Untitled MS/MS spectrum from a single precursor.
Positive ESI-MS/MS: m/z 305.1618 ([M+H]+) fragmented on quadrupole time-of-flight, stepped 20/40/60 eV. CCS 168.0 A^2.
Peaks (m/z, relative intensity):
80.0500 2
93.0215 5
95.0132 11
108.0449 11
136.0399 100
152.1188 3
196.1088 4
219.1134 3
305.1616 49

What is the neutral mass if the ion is [M+H]+? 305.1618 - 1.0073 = 304.1545 Da.
10 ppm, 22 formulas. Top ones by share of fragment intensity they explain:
C12H21FN4O4 -0.5 ppm, 100%
C15H20N4O3 +3.2 ppm, 100%
C10H21ClN8O +6.0 ppm, 100%
C9H21N8O2P +6.6 ppm, 100%
C10H18F2N8O -8.7 ppm, 100%
Tie-break: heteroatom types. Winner C15H20N4O3 (+3.2 ppm, RDBE 8); runner-up C12H21FN4O4 needs more element kinds.
Working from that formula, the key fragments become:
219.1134 C12H15N2O2+, loss of C3H6N2O
196.1088 C9H14N3O2+, loss of C6H7NO
152.1188 C8H14N3+, loss of C7H7NO3
136.0399 C7H6NO2+, loss of C8H15N3O
108.0449 C6H6NO+, loss of C9H15N3O2
Which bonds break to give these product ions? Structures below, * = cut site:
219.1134 *C1CCCN(C(=O)c2ccc(OC)nc2)C1
196.1088 *C(=O)N1CCCC(N2CCNC2=O)C1
136.0399 *C(=O)c1ccc(OC)nc1
108.0449 *c1ccc(OC)nc1
Match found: C15H20N4O3 / COc1ccc(C(=O)N2CCCC(N3CCNC3=O)C2)cn1
